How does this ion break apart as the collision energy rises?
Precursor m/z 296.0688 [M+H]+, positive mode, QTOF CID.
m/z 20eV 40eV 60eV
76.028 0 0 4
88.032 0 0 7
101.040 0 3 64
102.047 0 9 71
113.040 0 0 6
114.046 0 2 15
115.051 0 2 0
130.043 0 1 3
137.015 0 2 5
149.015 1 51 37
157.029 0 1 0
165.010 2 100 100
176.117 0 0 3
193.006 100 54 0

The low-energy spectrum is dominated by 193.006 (C10H6ClO2+), the high-energy spectrum by 165.010 (C9H6ClO+).
Which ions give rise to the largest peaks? 193.006 C10H6ClO2+, 165.010 C9H6ClO+, 149.015 C9H6Cl+, 114.046 C9H6+, 102.047 C8H6+, 101.040 C8H5+. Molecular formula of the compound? C14H14ClNO4. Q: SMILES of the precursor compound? C1Oc2ccc(Cl)cc2C=C1C(=O)N(C)C(C)C(=O)O. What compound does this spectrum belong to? 2-[1-(6-chloro-2H-chromen-3-yl)-N-methylformamido]propanoic acid.
